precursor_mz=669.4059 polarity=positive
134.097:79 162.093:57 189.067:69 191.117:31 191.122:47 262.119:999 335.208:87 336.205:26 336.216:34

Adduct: [2M+H]+
Formula: C17H26N4O3
Fragments: 335.208 C17H27N4O3+, 262.119 C13H16N3O3+, 191.117 C11H15N2O+, 189.067 C10H9N2O2+, 134.097 C9H12N+
Smiles: CC(C)CNC(=O)NC(=O)CNC(C(=O)N(C)C)c1ccccc1
Instrument: Bruker timsTOF Pro 2
Collision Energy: 40 eV
